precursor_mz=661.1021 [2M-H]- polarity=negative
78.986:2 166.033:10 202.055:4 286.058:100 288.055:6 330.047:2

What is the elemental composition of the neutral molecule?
C13H17NO5S2
Canonical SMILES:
CC(CS(C)(=O)=O)N(C(=O)c1ccc(C(=O)O)s1)C1CC1
Instrument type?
Bruker timsTOF Pro 2
Collision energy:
40 eV
Collision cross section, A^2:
243.5
